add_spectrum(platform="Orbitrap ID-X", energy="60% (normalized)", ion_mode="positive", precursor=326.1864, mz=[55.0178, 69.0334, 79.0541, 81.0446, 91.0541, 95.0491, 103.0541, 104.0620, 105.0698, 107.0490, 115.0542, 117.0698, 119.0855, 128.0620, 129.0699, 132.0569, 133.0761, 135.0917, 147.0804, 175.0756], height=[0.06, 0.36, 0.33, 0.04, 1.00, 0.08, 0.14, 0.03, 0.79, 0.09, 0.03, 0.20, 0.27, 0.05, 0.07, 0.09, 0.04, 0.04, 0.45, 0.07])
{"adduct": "[M+H]+", "neutral_mass": "325.1790", "precursor_ion": "C19H24N3O2+", "fragments": "147.0804 C10H11O+, 105.0698 C8H9+, 91.0541 C7H7+, 79.0541 C6H7+, 69.0334 C4H5O+", "formula": "C19H23N3O2", "rdbe": "10", "groups": "amide, piperidine, furan, pyrazole", "smiles": "O=C(c1cc(C2CC2)oc1C1CC1)N1CCCC(c2ccn[nH]2)C1"}
